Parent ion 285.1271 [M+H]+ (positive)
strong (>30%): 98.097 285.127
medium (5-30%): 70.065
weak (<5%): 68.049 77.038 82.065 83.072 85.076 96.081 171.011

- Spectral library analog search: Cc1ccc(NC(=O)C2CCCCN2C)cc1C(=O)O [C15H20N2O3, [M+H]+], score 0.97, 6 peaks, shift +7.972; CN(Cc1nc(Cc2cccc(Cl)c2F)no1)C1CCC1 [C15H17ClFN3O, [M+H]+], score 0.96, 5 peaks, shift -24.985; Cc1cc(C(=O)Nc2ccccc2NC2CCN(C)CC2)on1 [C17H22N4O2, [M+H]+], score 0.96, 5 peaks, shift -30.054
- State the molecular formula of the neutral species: C13H20N2O3S
- Identify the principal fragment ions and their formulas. 98.097 C6H12N+; 96.081 C6H10N+; 70.065 C4H8N+
- What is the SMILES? COc1ccccc1S(=O)(=O)NC1CCN(C)CC1
- Proper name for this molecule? 2-methoxy-N-(1-methylpiperidin-4-yl)benzene-1-sulfonamide
- Instrument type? Bruker timsTOF Pro 2
- Which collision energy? stepped 20/40/60 eV
- CCS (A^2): 161.7
